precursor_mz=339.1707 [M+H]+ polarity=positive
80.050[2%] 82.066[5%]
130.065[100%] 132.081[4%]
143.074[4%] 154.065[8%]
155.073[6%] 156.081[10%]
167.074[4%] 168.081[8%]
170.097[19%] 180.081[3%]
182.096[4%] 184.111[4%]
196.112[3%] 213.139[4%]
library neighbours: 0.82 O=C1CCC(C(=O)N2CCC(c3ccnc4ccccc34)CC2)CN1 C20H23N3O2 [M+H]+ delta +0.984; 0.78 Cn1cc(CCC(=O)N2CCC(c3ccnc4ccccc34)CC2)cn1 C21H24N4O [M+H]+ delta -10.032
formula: C20H22N2O3
fragments: 170.097 C12H12N+, 168.081 C12H10N+, 167.074 C12H9N+, 156.081 C11H10N+, 155.073 C11H9N+, 154.065 C11H8N+, 130.065 C9H8N+, 82.066 C5H8N+
smiles: O=C(O)C1(C(=O)N2CCC(c3ccnc4ccccc34)CC2)CCC1
instrument: Bruker timsTOF Pro 2
collision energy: 60 eV
ccs: 183.7
